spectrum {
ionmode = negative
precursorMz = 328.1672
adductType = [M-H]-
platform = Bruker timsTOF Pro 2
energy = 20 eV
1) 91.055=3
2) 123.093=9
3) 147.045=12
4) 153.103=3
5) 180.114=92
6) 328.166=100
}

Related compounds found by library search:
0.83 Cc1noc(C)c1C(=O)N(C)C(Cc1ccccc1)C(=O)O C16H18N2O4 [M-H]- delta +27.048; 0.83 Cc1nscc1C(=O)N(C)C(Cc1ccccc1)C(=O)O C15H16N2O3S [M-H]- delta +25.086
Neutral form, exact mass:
329.1739
Proposed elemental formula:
C18H23N3O3
Precursor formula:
C18H22N3O3-
m/z 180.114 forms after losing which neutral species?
C9H8O2
Which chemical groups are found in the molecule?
carboxylic acid; amide; benzene ring; pyrazole
What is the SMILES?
CN(C(=O)c1cnn(C(C)(C)C)c1)C(Cc1ccccc1)C(=O)O
